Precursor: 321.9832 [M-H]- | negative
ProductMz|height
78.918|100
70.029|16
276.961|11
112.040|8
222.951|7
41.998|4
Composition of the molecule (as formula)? C12H10BrN3O3
Which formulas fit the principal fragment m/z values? 276.961 C11H6BrN2O2-, 78.918 Br-, 70.029 C3H4NO-
Resolved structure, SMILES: O=C1CCC(N2Cc3cc(Br)cnc3C2=O)C(=O)N1
Which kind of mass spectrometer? Orbitrap ID-X
Which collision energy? NCE 60%
